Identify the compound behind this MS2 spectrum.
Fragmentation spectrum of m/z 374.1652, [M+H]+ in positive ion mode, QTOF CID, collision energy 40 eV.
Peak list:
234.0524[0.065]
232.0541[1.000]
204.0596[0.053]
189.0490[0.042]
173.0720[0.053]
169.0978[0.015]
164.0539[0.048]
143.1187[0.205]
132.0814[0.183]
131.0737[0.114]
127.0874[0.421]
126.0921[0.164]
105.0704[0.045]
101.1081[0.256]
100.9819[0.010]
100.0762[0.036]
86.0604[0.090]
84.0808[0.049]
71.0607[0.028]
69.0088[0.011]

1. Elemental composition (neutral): C18H23N5O2S
2. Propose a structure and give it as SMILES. CC(=O)N1CCN(C(=O)Nc2nnc(-c3cc(C)cc(C)c3)s2)C(C)C1
